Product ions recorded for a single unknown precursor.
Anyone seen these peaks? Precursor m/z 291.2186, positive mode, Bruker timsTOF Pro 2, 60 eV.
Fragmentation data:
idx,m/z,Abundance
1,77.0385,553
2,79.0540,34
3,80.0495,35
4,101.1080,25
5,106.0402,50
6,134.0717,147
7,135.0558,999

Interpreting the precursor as [M+H]+ gives M = 291.2186 - 1.0073, i.e. 290.2113 Da.
Filtering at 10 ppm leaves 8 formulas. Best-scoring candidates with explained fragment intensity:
C13H27FN4O2 -1.7 ppm, 1%
C16H26N4O +2.3 ppm, 100%
C14H31N2O2P -3.4 ppm, 12%
C15H31ClN2O -4.0 ppm, 12%
C9H23FN10 +7.6 ppm, 5%
Top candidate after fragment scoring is C16H26N4O at +2.3 ppm with RDBE 6.
Reading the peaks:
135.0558 C7H7N2O+, loss of C9H20N2
134.0717 C7H8N3+, loss of C9H19NO
106.0402 C5H4N3+, loss of C11H23NO
80.0495 C5H6N+, loss of C11H21N3O
79.0540 C6H7+, loss of C10H20N4O
It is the C16H26N4O compound drawn as CC(C)(C)N1CCCN(C(=O)c2cc(C3CC3)[nH]n2)CC1.
